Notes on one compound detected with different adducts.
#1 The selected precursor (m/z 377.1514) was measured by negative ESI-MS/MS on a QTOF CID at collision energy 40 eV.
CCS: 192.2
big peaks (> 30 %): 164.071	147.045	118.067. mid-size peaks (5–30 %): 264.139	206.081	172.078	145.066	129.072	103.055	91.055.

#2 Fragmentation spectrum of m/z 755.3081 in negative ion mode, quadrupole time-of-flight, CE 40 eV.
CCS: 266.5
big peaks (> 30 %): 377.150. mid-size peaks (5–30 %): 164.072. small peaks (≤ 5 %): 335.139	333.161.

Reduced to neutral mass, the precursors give 378.1587 from 377.1514 as [M-H]-; 378.1577 from 755.3081 as [2M-H]-.
1. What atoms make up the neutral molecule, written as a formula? C22H22N2O4
2. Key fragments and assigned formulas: from the [2M-H]- precursor, 377.150 C22H21N2O4-; 164.072 C9H10NO2-
3. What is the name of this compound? 2-[2-(2-acetyl-1,2-dihydroisoquinolin-1-yl)acetamido]-3-phenylpropanoic acid
4. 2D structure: CC(=O)N1C=Cc2ccccc2C1CC(=O)NC(Cc1ccccc1)C(=O)O
